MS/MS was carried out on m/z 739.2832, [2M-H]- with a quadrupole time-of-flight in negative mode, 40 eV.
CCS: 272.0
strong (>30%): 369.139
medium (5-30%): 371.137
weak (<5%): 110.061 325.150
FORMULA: C18H24ClFN2O3
SMILES: CC(C)CN(Cc1ccc(F)c(Cl)c1)C(=O)C1CCC(C(=O)O)NC1
